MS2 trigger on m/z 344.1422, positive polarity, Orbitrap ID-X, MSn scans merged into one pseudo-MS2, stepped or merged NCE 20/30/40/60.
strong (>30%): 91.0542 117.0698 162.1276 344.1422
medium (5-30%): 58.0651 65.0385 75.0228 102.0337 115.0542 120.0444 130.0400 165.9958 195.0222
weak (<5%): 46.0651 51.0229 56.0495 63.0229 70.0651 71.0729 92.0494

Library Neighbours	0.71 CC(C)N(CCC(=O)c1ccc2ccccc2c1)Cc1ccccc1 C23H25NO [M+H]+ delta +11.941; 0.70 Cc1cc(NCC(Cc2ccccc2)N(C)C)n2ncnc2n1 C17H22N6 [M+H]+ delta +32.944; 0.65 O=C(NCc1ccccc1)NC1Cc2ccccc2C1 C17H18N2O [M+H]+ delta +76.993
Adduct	[M+H]+
Neutral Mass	343.1354
Formula	C18H21N3O2S
Fragments	195.0222 C8H7N2O2S+; 165.9958 C7H4NO2S+; 162.1276 C11H16N+; 117.0698 C9H9+; 115.0542 C9H7+; 91.0542 C7H7+; 65.0385 C5H5+; 58.0651 C3H8N+
Diagnostic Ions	91.0542 = benzyl/tropylium, 58.0651 = dimethyliminium
Smiles	N(C)(C)CC(Cc1ccccc1)NS(=O)(=O)c1ccc(C#N)cc1
